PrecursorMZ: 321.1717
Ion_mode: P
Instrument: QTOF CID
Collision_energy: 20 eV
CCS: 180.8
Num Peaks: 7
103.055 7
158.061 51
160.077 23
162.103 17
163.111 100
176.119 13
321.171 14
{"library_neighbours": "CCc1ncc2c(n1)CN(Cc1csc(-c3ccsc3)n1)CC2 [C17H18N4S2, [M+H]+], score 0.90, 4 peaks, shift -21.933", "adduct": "[M+H]+", "formula": "C19H20N4O", "smiles": "CCc1ncc2c(n1)CN(Cc1ncc(-c3ccccc3)o1)CC2", "name": "2-({2-ethyl-5H,6H,7H,8H-pyrido[3,4-d]pyrimidin-7-yl}methyl)-5-phenyl-1,3-oxazole"}
